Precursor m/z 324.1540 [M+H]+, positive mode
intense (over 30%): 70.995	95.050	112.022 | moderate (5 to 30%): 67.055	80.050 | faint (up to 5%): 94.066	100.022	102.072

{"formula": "C16H22FN3OS", "fragments": "112.022 C5H6NS+; 95.050 C6H7O+; 67.055 C5H7+", "smiles": "Cc1nc(CN2CC(F)CC2CNC(=O)C2=CCCC2)cs1", "instrument": "Bruker timsTOF Pro 2", "collision_energy": "60 eV", "ccs": "175.7"}
